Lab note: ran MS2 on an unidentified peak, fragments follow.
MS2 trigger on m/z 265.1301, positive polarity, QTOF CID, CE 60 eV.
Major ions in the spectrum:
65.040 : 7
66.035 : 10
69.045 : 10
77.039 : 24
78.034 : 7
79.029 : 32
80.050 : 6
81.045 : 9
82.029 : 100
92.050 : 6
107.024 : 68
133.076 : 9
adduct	[M+H]+
precursor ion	C12H17N4O3+
formula	C12H16N4O3
groups	nitrile, pyrimidine
name	1,3-dimethyl-2,4-dioxo-6-{[(oxolan-3-yl)methyl]amino}-1,2,3,4-tetrahydropyrimidine-5-carbonitrile
smiles	Cn1c(NCC2CCOC2)c(C#N)c(=O)n(C)c1=O
